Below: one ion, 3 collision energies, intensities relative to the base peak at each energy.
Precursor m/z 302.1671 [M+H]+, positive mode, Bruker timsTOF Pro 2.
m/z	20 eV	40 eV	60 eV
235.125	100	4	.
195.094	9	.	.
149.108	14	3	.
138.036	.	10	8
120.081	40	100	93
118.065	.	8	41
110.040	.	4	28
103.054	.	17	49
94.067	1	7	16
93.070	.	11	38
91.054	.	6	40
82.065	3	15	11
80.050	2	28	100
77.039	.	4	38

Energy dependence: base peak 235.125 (C13H16FN2O+) at low CE -> 80.050 (C5H6N+) at high CE.
Fragments	235.125 C13H16FN2O+; 149.108 C9H13N2+; 120.081 C8H10N+; 118.065 C8H8N+; 110.040 C6H5FN+; 103.054 C8H7+; 93.070 C7H9+; 91.054 C7H7+
Formula	C17H20FN3O
Smiles	O=C(CCN1CCCC1c1ccc[nH]1)Nc1ccccc1F
